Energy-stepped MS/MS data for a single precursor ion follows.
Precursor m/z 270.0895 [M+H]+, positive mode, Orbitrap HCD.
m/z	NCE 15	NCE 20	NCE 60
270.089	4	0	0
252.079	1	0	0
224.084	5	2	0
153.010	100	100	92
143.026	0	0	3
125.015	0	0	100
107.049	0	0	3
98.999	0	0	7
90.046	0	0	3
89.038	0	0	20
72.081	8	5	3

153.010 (C8H6ClO+) is most intense at low collision energy but is overtaken by 125.015 (C7H6Cl+) at high collision energy.
FRAGMENTS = 153.010 C8H6ClO+; 125.015 C7H6Cl+; 89.038 C7H5+
FORMULA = C13H16ClNO3
SMILES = CCC(C(=O)O)N(C)C(=O)c1ccc(C)cc1Cl
